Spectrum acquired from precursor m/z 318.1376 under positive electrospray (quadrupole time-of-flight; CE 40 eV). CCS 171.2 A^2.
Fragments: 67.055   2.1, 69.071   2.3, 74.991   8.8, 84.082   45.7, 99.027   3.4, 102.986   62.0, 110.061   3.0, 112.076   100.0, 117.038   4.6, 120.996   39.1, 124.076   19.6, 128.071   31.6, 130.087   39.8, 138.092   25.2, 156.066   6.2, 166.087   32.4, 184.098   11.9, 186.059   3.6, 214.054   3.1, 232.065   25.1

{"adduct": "[M+H]+", "formula": "C14H23NO5S", "smiles": "O=C(O)C1CCCN(C(=O)CCS(=O)(=O)C2CCCC2)C1", "name": "1-[3-(cyclopentanesulfonyl)propanoyl]piperidine-3-carboxylic acid"}
